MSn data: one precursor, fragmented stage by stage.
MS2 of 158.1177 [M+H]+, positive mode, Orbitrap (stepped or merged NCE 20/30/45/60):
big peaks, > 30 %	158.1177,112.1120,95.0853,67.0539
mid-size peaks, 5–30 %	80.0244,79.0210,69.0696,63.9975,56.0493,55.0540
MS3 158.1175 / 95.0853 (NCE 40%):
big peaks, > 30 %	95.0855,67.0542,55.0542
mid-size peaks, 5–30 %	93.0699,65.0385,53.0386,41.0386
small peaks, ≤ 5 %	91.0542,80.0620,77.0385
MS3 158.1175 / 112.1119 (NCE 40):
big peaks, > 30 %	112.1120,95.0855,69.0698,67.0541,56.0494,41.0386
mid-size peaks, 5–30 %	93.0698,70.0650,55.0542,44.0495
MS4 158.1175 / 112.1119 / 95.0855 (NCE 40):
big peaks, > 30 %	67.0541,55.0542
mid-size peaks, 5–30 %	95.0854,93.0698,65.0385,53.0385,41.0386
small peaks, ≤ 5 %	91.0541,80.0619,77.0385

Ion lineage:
C8H16NO2+, minus CH5NO2 gives C7H11+
C8H16NO2+, minus CH2O2 gives C7H14N+, minus H3N gives C7H11+
Formula	C8H15NO2
Smiles	CC1CCC(C(=O)O)NC1C
